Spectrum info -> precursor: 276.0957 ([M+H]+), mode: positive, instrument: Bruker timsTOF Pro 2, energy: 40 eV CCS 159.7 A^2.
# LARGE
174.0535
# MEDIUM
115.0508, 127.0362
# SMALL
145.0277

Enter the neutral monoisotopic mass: 275.0882. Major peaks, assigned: 174.0535 C8H7F3N+, 115.0508 C4H7N2O2+. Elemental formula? C11H12F3N3O2. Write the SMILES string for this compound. CNC(=O)NC(=O)CNc1cccc(C(F)(F)F)c1.
